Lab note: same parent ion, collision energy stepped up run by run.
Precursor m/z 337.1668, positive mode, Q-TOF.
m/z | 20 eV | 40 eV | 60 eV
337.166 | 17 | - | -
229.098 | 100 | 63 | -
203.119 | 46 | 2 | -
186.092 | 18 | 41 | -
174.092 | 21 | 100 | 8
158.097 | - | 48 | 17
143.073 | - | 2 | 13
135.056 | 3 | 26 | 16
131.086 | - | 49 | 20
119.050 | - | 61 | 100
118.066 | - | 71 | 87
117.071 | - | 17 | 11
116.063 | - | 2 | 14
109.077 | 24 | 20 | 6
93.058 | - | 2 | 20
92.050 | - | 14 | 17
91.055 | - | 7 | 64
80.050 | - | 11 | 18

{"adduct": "[M+H]+", "fragments": "229.098 C13H13N2O2+; 203.119 C12H15N2O+; 186.092 C12H12NO+; 174.092 C11H12NO+; 158.097 C11H12N+; 143.073 C10H9N+; 135.056 C7H7N2O+; 118.066 C8H8N+", "formula": "C19H20N4O2", "smiles": "Cc1ccc(-c2nc(CCNC(=O)NCc3ccncc3)co2)cc1"}
